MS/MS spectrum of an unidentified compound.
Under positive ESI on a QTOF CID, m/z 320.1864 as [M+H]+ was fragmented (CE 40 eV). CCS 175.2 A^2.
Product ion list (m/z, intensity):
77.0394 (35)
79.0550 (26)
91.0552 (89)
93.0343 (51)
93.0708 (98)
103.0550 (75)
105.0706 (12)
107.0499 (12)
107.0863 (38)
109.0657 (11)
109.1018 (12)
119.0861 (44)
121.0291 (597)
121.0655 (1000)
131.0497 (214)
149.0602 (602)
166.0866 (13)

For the [M+H]+ case the neutral comes to 320.1864 - 1.0073 = 319.1791 Da.
Candidate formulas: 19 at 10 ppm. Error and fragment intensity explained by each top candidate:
C11H25N7O2S +0.2 ppm, 49%
C18H25NO4 +2.4 ppm, 100%
C16H22FN5O -5.4 ppm, 59%
C12H26N5O3P +5.6 ppm, 49%
C18H26ClN3 -7.5 ppm, 58%
Anyone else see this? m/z 121.0291 fits C7H5O2+ from C18H25NO4 but nothing from C16H22FN5O.
The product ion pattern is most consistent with C18H25NO4 (mass error +2.4 ppm, RDBE 7).
Peak-by-peak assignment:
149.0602 C9H9O2+, loss of C9H17NO2
131.0497 C9H7O+, loss of C9H19NO3
121.0655 C8H9O+, loss of C10H17NO3
121.0291 C7H5O2+, loss of C11H21NO2
103.0550 C8H7+, loss of C10H19NO4
93.0708 C7H9+, loss of C11H17NO4
91.0552 C7H7+, loss of C11H19NO4
Fragment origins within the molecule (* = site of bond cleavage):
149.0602 *C(=O)c1ccccc1OCC
121.0655 *c1ccccc1OCC
121.0291 *Oc1ccccc1C(*)=O
The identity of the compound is C1CCC2(CNC(=O)c3ccccc3OCC)CC1(CO)CO2, formula C18H25NO4.
